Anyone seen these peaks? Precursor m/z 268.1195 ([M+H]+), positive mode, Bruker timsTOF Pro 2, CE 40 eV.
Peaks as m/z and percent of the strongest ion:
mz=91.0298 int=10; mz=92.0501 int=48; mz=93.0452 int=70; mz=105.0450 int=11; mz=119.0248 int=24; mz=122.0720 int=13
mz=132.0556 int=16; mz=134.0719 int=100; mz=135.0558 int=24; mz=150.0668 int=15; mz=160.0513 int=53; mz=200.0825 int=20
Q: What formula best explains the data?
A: C14H13N5O
Q: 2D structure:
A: n1ccc(C)cc1NC(=O)c1ccc2nnc(C)n2c1
